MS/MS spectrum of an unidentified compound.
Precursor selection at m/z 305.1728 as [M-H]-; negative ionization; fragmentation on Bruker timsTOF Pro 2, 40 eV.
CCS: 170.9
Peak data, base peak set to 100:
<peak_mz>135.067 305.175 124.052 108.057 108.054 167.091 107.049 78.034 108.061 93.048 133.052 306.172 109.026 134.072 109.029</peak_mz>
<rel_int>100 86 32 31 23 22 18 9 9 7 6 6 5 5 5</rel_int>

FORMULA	C14H22N6O2
SMILES	COCCn1cc(CN2CC(OC)C(c3c[nH]nn3)C2)cn1
